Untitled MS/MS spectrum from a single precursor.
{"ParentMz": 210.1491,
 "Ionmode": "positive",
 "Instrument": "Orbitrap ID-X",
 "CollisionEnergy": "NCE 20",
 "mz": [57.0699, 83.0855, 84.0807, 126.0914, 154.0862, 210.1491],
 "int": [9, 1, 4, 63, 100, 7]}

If [M+H-H2O]+ is correct, the neutral compound is 210.1491 + 17.0033 = 227.1524 Da.
The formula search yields C12H21NO3 as the only fit within 5 ppm (error +1.1 ppm; RDBE 3).
Taking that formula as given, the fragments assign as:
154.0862 C8H12NO2+, loss of butene (C4H8)
126.0914 C7H12NO+, loss of C5H8O
84.0807 C5H10N+, loss of C7H10O2
57.0699 C4H9+, loss of C8H11NO2; butyl cation
Cleaved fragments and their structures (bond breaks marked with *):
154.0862 *NC(=O)CC1(C(*)=O)CCCC1
126.0914 *NC(=O)CC1(*)CCCC1
57.0699 *C(C)(C)C
Compound: 1-[(tert-butylcarbamoyl)methyl]cyclopentane-1-carboxylic acid. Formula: C12H21NO3. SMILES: C(C)(C)(C)NC(=O)CC1(C(=O)O)CCCC1.
Isomers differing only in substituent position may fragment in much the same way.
